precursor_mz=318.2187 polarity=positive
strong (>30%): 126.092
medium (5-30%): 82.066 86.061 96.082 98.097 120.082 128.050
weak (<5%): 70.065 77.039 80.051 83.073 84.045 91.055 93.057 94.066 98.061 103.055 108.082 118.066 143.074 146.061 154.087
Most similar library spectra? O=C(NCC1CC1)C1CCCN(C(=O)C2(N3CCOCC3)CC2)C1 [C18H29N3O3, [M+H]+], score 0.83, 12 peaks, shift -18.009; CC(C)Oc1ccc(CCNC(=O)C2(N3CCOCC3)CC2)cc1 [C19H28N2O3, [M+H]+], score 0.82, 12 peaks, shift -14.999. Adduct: [M+H]+. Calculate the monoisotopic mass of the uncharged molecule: 317.2103. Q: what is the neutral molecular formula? C18H27N3O2. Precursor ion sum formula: C18H28N3O2+. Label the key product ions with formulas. 126.092 C7H12NO+; 98.097 C6H12N+; 96.082 C6H10N+. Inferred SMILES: C1CN(C2(C(=O)Nc3ccc(CCN(C)C)cc3)CC2)CCO1. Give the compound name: N-{4-[2-(dimethylamino)ethyl]phenyl}-1-(morpholin-4-yl)cyclopropane-1-carboxamide. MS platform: Bruker timsTOF Pro 2. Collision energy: 60 eV. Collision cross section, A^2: 187.8.
